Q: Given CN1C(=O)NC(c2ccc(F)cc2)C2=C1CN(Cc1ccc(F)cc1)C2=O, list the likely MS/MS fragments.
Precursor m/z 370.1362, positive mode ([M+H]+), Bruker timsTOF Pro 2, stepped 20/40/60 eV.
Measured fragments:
109.046 100 | 370.137 93 | 274.100 45 | 83.030 7 | 231.094 5 | 327.132 5 | 178.062 3 | 307.125 2
Ion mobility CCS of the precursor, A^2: 185.3
